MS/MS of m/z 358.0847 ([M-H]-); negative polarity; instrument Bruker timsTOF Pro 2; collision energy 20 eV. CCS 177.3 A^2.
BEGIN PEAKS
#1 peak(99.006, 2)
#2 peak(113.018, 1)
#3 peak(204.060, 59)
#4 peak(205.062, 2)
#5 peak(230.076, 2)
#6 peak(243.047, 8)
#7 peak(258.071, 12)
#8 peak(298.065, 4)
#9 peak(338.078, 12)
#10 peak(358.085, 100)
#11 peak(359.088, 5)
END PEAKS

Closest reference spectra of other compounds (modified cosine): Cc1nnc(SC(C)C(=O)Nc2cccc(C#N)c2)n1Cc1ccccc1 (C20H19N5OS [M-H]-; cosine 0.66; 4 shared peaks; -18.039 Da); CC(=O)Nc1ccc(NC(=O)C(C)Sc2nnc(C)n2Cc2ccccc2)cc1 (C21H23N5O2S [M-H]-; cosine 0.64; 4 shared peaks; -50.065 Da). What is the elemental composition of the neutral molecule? C15H16F3N3O2S. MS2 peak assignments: 338.078 C15H14F2N3O2S-, 298.065 C15H12N3O2S-, 258.071 C13H12N3OS-, 204.060 C10H10N3S-. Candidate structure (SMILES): CC(OCC(F)(F)F)C(=O)Nc1ccccc1Sc1nccn1C.
